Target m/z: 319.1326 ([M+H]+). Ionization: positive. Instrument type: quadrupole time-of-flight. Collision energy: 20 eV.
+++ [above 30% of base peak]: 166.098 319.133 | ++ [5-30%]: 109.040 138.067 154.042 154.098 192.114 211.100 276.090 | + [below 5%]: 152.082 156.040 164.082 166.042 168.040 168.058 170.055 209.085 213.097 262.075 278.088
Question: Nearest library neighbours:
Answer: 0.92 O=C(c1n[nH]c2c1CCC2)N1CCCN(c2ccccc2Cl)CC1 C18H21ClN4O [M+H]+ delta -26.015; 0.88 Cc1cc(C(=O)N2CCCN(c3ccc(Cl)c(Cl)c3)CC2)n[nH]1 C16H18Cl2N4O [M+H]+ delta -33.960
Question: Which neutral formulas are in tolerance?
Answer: C16H19ClN4O (+1.8 ppm), C10H23FN2O6S (-2.4 ppm), C14H15FN6O2 (+4.0 ppm); 55 CHNOPSFCl formulas within 10 ppm
Question: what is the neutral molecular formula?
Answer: C16H19ClN4O
Question: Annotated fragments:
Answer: 276.090 C14H15ClN3O+, 211.100 C11H16ClN2+, 192.114 C10H14N3O+, 166.098 C8H12N3O+, 154.098 C7H12N3O+, 154.042 C8H9ClN+, 138.067 C6H8N3O+, 109.040 C5H5N2O+
Question: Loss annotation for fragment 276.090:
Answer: C2H5N
Question: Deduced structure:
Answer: Cc1nc(C(=O)N2CCCN(c3ccccc3Cl)CC2)c[nH]1
